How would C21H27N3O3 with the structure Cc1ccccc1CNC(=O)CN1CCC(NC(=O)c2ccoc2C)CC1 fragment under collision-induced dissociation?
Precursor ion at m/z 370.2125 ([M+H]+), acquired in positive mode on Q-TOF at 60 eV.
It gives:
Abundant, >30% | 109.029 [C6H5O2+]
Less abundant, 5-30% | 105.070 [C8H9+], 178.087 [C10H12NO2+]
Low abundance, <5% | 77.039 [C6H5+], 79.055 [C6H7+], 96.081 [C6H10N+], 103.055 [C8H7+]
CCS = 199.0
